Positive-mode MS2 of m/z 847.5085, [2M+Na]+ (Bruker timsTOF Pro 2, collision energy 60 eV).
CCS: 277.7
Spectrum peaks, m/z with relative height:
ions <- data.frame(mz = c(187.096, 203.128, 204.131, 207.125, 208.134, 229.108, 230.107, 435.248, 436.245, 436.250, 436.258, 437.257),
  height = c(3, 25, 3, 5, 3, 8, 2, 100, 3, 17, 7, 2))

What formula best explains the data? C22H32N6O2
Major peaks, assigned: 435.248 C22H32N6NaO2+, 207.125 C10H15N4O+
Assigned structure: CCN(CC)C(=O)C(NC(=O)NCCc1nnc2n1CCCCC2)c1ccccc1
